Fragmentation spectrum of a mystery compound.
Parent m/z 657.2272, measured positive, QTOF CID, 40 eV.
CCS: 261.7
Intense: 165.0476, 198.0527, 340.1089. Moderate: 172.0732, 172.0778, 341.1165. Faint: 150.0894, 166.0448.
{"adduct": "[2M+Na]+", "formula": "C16H19N3O2S", "smiles": "OC1Cc2ccccc2C1NC(=O)Nc1nc(CCC)cs1"}
